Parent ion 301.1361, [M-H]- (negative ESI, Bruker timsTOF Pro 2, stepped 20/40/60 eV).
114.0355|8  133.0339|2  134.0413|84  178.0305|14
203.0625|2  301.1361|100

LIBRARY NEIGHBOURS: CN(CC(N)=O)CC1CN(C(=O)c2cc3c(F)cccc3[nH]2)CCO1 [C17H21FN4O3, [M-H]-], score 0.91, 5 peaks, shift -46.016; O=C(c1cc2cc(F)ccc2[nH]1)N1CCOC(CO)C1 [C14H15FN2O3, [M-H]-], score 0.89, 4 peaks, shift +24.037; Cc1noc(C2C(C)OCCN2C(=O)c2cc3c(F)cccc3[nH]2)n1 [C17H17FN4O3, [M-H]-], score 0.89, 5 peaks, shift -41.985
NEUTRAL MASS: 302.1431
FORMULA: C17H19FN2O2
SMILES: O=C(c1cc2c(F)cccc2[nH]1)N1CCOC2CCCCC21
NAME: 4-(4-fluoro-1H-indole-2-carbonyl)-octahydro-2H-1,4-benzoxazine
